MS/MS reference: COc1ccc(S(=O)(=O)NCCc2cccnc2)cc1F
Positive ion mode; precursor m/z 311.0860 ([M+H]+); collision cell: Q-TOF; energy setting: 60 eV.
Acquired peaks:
**major (> 30 %)** 93.0576 [C6H7N+]
**moderate (5–30 %)** 92.0499 [C6H6N+],121.0765 [C7H9N2+],106.0657 [C7H8N+]
**minor (≤ 5 %)** 95.0293 [C6H4F+],78.0341 [C5H4N+],77.0387 [C6H5+],110.0167 [C6H3FO+],111.0245 [C6H4FO+]
Ion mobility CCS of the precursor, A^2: 170.9
